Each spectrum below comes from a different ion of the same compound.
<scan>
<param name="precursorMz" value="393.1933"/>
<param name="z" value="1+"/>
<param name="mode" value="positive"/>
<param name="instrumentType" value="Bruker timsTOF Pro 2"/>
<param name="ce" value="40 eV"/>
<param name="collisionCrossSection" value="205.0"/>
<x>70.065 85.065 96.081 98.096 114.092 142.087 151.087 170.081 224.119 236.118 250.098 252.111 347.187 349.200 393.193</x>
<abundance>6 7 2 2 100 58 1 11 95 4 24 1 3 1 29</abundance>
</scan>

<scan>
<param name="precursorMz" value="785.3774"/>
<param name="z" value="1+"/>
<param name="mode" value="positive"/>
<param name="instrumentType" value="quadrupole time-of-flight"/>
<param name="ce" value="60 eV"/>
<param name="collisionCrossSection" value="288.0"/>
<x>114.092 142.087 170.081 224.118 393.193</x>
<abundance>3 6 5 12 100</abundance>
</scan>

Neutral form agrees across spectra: 392.1860 from 393.1933 as [M+H]+, 392.1851 from 785.3774 as [2M+H]+.
Formula	C22H24N4O3
Fragments	from the [2M+H]+ precursor, 393.193 C22H25N4O3+, 224.118 C14H14N3+, 170.081 C8H12NO3+, 142.087 C7H12NO2+, 114.092 C6H12NO+
Smiles	Cn1c(-c2ccc(NC(=O)CN3CCCCC(O)C3=O)cc2)nc2ccccc21
Name	2-(3-hydroxy-2-oxoazepan-1-yl)-N-[4-(1-methyl-1H-1,3-benzodiazol-2-yl)phenyl]acetamide
